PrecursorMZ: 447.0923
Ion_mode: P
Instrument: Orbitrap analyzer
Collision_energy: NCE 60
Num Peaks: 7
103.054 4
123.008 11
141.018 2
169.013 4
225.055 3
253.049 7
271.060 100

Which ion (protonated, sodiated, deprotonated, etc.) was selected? [M+H]+
Formula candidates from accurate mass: C21H18O11 (+0.3 ppm), C21H9F3N8O (-0.3 ppm), C15H23Cl2F2N4O3P (-0.6 ppm), C22H22O6S2 (-1.7 ppm); 183 CHNOPSFCl formulas within 5 ppm
Determine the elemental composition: C21H18O11
What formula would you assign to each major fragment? 271.060 C15H11O5+; 253.049 C15H9O4+; 123.008 C6H3O3+
Which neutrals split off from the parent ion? C6H8O6 (an anhydro-hexuronic acid) to 271.060
Functional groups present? carboxylic acid, phenol, alcohol, glycoside, benzene ring
SMILES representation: O=C(O)C1OC(Oc2cc3oc(-c4ccccc4)cc(=O)c3c(O)c2O)C(O)C(O)C1O
What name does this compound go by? Baicalin
